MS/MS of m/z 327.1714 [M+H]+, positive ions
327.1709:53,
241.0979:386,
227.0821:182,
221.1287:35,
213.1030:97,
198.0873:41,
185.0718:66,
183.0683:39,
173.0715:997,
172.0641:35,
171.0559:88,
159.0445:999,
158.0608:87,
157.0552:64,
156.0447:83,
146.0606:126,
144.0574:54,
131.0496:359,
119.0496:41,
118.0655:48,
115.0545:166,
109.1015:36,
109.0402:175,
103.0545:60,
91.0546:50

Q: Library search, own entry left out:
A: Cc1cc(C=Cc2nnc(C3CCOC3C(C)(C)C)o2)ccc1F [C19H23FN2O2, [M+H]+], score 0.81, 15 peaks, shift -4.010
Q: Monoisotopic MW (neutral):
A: 326.1630
Q: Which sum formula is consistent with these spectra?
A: C19H22N2O3
Q: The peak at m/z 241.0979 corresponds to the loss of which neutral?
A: C5H10O
Q: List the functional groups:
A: benzene ring
Q: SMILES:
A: c1cccc2c1C=C(c1nnc(C3CCOC3C(C)(C)C)o1)CO2
Q: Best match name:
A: 2-[(2S,3S)-2-tert-butyloxolan-3-yl]-5-(2H-chromen-3-yl)-1,3,4-oxadiazole
Q: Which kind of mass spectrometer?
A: Bruker timsTOF Pro 2
Q: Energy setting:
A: 40 eV
Q: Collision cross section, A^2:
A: 184.6
